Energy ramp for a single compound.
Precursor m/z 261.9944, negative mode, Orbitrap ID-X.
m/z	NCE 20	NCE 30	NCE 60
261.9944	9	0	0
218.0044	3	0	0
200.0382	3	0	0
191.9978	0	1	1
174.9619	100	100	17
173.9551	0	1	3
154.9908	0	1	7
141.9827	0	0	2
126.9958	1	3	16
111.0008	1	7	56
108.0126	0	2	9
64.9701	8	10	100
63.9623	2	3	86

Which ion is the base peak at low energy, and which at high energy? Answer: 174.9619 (C6H4ClO2S-) and 64.9701 (HO2S-), respectively.
Q: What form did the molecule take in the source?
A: [M-H]-
Q: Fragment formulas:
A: 174.9619 C6H4ClO2S-, 126.9958 C6H4ClO-, 111.0008 C6H4Cl-, 64.9701 HO2S-, 63.9623 O2S-
Q: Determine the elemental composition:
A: C9H10ClNO4S
Q: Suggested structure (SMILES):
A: S(=O)(=O)(c1ccc(C(=O)O)cc1Cl)N(C)C
